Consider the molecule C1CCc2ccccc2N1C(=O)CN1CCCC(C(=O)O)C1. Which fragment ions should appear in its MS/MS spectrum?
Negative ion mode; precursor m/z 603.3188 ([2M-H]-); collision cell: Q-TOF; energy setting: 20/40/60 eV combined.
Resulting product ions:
124.0768;3 C7H10NO-|140.0710;37 C7H10NO2-|
168.0669;10 C8H10NO3-|301.1551;100 C17H21N2O3-
CCS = 243.2
